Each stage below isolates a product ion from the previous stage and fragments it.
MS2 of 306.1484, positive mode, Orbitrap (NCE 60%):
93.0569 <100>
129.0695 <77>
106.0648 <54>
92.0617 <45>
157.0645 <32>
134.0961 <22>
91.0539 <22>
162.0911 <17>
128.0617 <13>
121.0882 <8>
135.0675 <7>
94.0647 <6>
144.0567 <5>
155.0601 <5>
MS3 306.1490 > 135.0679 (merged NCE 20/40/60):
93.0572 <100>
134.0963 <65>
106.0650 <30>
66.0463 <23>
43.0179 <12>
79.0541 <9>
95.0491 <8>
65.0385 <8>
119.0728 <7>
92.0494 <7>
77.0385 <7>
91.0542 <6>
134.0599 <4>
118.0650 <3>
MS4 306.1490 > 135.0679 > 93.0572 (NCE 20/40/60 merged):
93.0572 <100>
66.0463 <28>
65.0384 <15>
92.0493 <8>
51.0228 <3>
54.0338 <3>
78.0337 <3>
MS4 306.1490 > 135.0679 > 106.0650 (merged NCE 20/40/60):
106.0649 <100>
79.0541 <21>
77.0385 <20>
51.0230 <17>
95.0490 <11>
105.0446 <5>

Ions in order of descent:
C20H20NO2+ -(C12H11O)-> C8H9NO+ -(C2H2O)-> C6H7N+
C20H20NO2+ -(C12H11O)-> C8H9NO+ -(CHO)-> C7H8N+
{"adduct": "[M+H]+", "formula": "C20H19NO2", "smiles": "CCN(C(=O)COc1cccc2ccccc12)c1ccccc1"}
